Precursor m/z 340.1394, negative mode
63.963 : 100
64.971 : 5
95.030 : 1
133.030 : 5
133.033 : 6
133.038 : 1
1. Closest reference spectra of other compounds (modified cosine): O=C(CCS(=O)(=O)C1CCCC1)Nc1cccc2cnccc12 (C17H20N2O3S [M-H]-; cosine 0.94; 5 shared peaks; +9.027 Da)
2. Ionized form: [M-H]-
3. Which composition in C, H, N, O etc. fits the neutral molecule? C17H24FNO3S
4. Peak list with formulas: 133.033 C5H9O2S-, 64.971 HO2S-, 63.963 O2S-
5. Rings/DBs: 6
6. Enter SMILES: CC(C)(NC(=O)CCS(=O)(=O)C1CCCC1)c1cccc(F)c1
7. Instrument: Bruker timsTOF Pro 2
8. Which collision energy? 60 eV
9. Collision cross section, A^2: 178.2
